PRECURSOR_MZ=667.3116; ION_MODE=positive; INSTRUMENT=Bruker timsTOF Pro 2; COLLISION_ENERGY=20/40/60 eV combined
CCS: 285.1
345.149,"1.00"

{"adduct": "[2M+Na]+", "formula": "C16H20F2N4O", "precursor_ion": "C32H40F4N8NaO2+", "fragments": "345.149 C16H20F2N4NaO+"}
